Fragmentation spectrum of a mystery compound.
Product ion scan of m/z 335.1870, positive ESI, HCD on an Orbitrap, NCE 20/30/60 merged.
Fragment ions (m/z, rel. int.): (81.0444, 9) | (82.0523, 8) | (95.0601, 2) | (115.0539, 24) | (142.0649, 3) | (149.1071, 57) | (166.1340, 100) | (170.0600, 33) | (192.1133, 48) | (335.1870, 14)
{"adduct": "[M+H]+", "fragments": "192.1133 C10H14N3O+, 166.1340 C9H16N3+, 149.1071 C9H13N2+", "formula": "C20H22N4O", "groups": "amide, benzene ring, piperidine, imidazole", "name": "4-[(1H-imidazol-2-yl)methyl]-1-(5-phenyl-1H-pyrrole-2-carbonyl)piperidine", "smiles": "O=C(c1ccc(-c2ccccc2)[nH]1)N1CCC(Cc2ncc[nH]2)CC1"}
